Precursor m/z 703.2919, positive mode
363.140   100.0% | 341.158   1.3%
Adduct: [2M+Na]+
Formula: C16H19F3N4O
Fragments: 363.140 C16H19F3N4NaO+
Instrument: Bruker timsTOF Pro 2
Collision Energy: 40 eV
Ccs: 246.4
